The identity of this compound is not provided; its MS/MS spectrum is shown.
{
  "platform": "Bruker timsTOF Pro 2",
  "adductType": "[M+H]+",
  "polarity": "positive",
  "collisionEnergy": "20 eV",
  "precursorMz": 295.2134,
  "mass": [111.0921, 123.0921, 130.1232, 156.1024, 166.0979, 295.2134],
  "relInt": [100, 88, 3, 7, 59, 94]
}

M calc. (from [M+H]+): 295.2134 - 1.0073 = 294.2061 Da
Of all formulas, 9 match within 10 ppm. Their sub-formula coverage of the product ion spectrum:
C8H26N10S -0.5 ppm, 43%
C15H26N4O2 +1.9 ppm, 100%
C10H27ClN8 +4.8 ppm, 24%
C8H23FN10O +7.1 ppm, 43%
Of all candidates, C15H26N4O2 explains the product ions best (+1.9 ppm, RDBE 5).
Observed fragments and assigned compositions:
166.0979 C8H12N3O+, loss of C7H15NO
156.1024 C8H14NO2+, loss of C7H13N3
123.0921 C7H11N2+, loss of C8H16N2O2
111.0921 C6H11N2+, loss of C9H16N2O2
Cleaved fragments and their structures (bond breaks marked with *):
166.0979 *C(=O)NCc1c(C)nn(C)c1C
156.1024 *C(=O)N1CCOC(CCC)C1
123.0921 *Cc1c(C)nn(C)c1C
111.0921 *c1c(C)nn(C)c1C
Best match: CCCC1CN(C(=O)NCc2c(C)nn(C)c2C)CCO1 [C15H26N4O2]
